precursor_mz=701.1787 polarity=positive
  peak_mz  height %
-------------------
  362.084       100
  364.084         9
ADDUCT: [2M+Na]+
FORMULA: C16H18FNO4S
INSTRUMENT: Bruker timsTOF Pro 2
COLLISION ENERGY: 40 eV
CCS: 255.9
